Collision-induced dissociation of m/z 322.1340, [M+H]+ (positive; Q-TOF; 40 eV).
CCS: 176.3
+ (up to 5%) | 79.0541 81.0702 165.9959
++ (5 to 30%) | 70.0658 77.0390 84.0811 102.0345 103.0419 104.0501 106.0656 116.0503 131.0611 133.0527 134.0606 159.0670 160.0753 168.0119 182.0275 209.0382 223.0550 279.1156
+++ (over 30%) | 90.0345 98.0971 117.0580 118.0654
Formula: C14H19N5O2S
Smiles: C=C(C)CN(CC)S(=O)(=O)c1cccc(-c2nnnn2C)c1
